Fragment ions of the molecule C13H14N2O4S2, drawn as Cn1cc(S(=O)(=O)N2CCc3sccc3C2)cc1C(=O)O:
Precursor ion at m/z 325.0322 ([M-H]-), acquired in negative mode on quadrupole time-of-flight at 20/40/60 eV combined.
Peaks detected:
281.0427:100[C12H13N2O2S2-] 141.9965:10[C5H4NO2S-] 144.0123:8[C5H6NO2S-] 109.0114:7[C6H5S-] 143.0041:5[C5H5NO2S-] 325.0310:3[C13H13N2O4S2-] 201.9999:3[C7H8NO2S2-] 80.0504:2[C5H6N-]
Collision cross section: 238.6
